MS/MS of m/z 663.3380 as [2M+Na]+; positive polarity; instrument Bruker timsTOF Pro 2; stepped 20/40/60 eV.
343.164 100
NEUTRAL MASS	320.1736
FORMULA	C17H24N2O4
PRECURSOR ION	C34H48N4NaO8+
